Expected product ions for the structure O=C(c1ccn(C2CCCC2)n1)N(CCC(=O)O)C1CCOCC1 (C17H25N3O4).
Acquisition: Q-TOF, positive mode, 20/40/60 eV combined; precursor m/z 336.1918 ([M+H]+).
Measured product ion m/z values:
- [163.088, 100]
- [95.025, 78]
- [252.135, 58]
- [336.192, 29]
- [234.125, 27]
- [192.114, 11]
- [181.098, 8]
- [318.183, 6]
CCS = 180.3
